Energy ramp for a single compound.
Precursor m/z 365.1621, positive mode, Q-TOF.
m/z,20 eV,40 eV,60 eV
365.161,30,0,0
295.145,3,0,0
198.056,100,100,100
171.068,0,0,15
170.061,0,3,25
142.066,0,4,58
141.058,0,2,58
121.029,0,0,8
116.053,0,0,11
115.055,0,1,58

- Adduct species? [M+H]+
- What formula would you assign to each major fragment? 198.056 C12H8NO2+, 170.061 C11H8NO+, 142.066 C10H8N+, 141.058 C10H7N+
- Neutral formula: C20H20N4O3
- Structure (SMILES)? O=C(c1ccc(Oc2cccnc2)cc1)N1CCCCCC1c1ncon1
